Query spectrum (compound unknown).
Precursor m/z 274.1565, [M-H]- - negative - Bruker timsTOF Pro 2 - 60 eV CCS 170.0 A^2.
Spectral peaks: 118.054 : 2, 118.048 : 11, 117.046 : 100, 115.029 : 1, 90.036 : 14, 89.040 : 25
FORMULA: C15H21N3O2
SMILES: CCC(CC)(CNCc1cnn2ccccc12)C(=O)O
